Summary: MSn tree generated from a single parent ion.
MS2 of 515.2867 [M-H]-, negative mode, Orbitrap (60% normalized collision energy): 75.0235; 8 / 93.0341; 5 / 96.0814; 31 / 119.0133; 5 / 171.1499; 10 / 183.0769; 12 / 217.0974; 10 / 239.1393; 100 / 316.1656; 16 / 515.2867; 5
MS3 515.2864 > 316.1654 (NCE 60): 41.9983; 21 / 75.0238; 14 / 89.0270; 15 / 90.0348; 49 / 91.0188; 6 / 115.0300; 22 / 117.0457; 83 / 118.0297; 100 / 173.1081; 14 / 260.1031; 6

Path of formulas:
C27H39N4O6- -(C10H17NO3)-> C17H22N3O3-
Formula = C27H40N4O6
Smiles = CCCCN1C(=O)C(=CC=CC2C(=O)N(CCCC)C(=O)N(CCCC)C2=O)C(=O)N(CCCC)C1=O
Name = DiBAC4(3)
